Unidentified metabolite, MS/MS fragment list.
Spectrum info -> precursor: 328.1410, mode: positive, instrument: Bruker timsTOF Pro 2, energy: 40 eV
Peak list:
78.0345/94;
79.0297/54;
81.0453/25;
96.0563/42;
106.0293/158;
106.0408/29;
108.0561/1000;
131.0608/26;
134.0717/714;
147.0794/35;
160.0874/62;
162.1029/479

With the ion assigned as [M+H]+, the free molecule has mass 328.1410 - 1.0073 = 327.1337.
Elemental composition C16H17N5O3 (+1.8 ppm, RDBE 11), picked from 40 formulas within 10 ppm.
The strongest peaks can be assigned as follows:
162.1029 C9H12N3+, loss of C7H6N2O3
160.0874 C9H10N3+, loss of C7H8N2O3
134.0717 C7H8N3+, loss of C9H10N2O3
108.0561 C5H6N3+, loss of C11H12N2O3
106.0293 C6H4NO+, loss of C10H14N4O2
79.0297 C4H3N2+, loss of C12H15N3O3
78.0345 C5H4N+, loss of C11H14N4O3
Structure: O=C(NC1CCN(c2ncccn2)CC1)c1ccc(C(=O)O)nc1 (C16H17N5O3).
